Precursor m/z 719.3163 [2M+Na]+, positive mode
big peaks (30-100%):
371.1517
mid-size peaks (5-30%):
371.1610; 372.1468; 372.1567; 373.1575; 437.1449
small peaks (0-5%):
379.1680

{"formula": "C17H24N4O2S", "precursor_ion": "C34H48N8NaO4S2+", "instrument": "Bruker timsTOF Pro 2", "collision_energy": "40 eV", "ccs": "252.8"}
